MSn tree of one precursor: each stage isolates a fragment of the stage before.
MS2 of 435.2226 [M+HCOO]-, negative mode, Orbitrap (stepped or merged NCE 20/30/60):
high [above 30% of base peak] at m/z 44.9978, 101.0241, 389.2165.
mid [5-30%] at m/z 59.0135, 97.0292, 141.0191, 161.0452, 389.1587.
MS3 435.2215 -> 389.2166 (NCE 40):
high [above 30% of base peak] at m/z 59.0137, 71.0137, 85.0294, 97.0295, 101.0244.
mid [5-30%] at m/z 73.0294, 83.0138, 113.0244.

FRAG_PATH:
C20H35O10- -(CH2O2)-> C19H33O8-
Formula	C19H34O8
Class	Lipids and lipid-like molecules > Prenol lipids > Terpene glycosides
Smiles	CC(O)C=CC1C(C)C(OC2OC(CO)C(O)C(O)C2O)C(O)CC1(C)C
